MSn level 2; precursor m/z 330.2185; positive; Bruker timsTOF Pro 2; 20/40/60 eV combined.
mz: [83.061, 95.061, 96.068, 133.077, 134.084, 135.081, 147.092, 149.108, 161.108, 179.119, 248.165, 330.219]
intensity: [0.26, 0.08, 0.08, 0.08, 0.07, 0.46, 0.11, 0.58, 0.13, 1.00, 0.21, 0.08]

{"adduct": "[M+H]+", "formula": "C19H27N3O2", "smiles": "COc1cc(CNC(c2nccn2C)C2CCOCC2)ccc1C"}
